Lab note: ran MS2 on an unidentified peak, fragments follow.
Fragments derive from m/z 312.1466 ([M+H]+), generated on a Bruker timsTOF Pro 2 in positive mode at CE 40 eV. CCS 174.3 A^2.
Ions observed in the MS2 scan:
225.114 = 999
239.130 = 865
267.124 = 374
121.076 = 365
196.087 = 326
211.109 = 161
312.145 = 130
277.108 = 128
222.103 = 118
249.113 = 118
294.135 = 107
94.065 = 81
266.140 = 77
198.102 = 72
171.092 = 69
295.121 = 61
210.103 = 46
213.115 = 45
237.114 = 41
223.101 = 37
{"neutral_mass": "311.1382", "precursor_ion": "C16H18N5O2+", "fragments": "267.124 C15H15N4O+, 239.130 C14H15N4+, 225.114 C13H13N4+", "neutral_losses": "CH3NO (formamide (or NH3 + CO)) to 267.124", "formula": "C16H17N5O2", "rdbe": "11", "groups": "amide, alcohol, aniline nitrogen, pyridine, pyrimidine", "smiles": "NC(=O)C1(O)CN(c2nc(-c3ccccn3)nc3c2CCC3)C1"}
